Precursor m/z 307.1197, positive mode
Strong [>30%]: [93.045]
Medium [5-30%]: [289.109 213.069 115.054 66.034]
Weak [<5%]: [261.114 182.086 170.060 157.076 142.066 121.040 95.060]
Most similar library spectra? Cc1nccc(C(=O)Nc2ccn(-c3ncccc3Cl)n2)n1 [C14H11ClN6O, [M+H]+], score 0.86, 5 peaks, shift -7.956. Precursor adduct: [M+H]+. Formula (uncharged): C17H14N4O2. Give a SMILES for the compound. Cc1cnc(C(=O)Nc2cccnc2Oc2ccccc2)cn1. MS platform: Bruker timsTOF Pro 2. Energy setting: 40 eV. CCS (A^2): 174.8.
